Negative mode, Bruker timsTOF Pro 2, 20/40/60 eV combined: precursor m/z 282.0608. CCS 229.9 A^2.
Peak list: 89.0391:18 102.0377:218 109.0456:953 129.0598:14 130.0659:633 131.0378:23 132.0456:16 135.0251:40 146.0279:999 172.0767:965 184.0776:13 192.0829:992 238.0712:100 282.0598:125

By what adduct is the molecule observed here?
[M-H]-
exact_mass_neutral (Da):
283.0678
Can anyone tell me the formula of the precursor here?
C13H13FNO3S-
Annotate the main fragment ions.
238.0712 C12H13FNOS-, 192.0829 C11H11FNO-, 172.0767 C11H10NO-, 146.0279 C5H8NO2S-, 135.0251 C8H4FO-, 109.0456 C7H6F-, 102.0377 C4H8NS-
Formula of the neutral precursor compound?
C13H14FNO3S
What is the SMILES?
O=C(Cc1ccccc1F)NC1(C(=O)O)CCSC1
Which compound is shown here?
3-[2-(2-fluorophenyl)acetamido]thiolane-3-carboxylic acid
